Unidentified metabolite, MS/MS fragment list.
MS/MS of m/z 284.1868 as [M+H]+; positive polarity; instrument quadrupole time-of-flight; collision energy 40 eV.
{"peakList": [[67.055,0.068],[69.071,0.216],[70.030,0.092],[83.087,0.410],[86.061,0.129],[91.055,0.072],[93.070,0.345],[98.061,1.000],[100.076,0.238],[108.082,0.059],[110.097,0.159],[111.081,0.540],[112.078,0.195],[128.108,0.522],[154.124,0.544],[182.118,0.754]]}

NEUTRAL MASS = 283.1784
FRAGMENTS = 182.118 C10H16NO2+, 154.124 C9H16NO+, 98.061 C5H8NO+
FORMULA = C15H25NO4
SMILES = CC(C)CC(CC(=O)O)C(=O)N1CCOCC2(CC2)C1
